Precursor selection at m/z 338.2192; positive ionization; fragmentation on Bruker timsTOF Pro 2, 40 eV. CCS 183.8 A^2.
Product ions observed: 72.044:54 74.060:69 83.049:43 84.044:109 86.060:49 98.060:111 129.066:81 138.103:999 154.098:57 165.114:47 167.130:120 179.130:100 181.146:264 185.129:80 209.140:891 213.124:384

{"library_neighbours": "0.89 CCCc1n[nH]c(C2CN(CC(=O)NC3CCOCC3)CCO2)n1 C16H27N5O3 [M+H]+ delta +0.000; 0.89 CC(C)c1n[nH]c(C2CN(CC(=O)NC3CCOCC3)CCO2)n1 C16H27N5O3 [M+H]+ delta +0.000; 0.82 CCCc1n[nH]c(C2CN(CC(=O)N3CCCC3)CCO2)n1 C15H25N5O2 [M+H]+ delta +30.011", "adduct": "[M+H]+", "formula": "C16H27N5O3", "fragments": "213.124 C10H17N2O3+; 209.140 C10H17N4O+; 181.146 C9H17N4+; 179.130 C9H15N4+; 167.130 C8H15N4+; 138.103 C7H12N3+; 98.060 C5H8NO+; 84.044 C4H6NO+", "groups": "amide, tertiary amine, morpholine", "smiles": "C1CN(CC(=O)NCC2CCOC2)CC(c2nc(CCC)n[nH]2)O1"}
